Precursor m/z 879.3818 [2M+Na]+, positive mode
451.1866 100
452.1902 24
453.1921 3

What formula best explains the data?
C24H24N6O2
Instrument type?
Bruker timsTOF Pro 2
Collision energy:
40 eV
Collision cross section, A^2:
281.8
